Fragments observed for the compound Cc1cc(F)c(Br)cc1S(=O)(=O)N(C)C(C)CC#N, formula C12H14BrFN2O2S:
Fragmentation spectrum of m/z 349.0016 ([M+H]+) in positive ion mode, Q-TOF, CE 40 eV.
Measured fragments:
107.030 13
108.038 67
186.956 100
214.963 4
Collision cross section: 162.3
